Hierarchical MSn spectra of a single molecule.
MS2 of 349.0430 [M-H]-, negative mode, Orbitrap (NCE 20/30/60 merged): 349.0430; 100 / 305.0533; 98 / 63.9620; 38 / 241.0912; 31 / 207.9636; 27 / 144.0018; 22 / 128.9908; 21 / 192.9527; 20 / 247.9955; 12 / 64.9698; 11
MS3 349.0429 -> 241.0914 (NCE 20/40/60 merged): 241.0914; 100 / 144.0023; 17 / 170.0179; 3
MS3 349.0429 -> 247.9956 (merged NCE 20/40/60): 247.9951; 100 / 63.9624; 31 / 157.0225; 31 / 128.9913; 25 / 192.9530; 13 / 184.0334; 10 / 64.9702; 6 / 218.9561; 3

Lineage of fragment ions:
C13H15ClFN2O4S- -(C4H7NO2)-> C9H8ClFNO2S-
FORMULA	C13H16ClFN2O4S
SMILES	O=C(O)CN1CCC(NS(=O)(=O)c2cc(F)cc(Cl)c2)CC1
